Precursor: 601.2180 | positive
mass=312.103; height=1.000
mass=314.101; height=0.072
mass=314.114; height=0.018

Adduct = [2M+Na]+
Neutral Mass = 289.1136
Formula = C16H19NO2S
Fragments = 312.103 C16H19NNaO2S+
Instrument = Bruker timsTOF Pro 2
Collision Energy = 40 eV
Ccs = 254.2
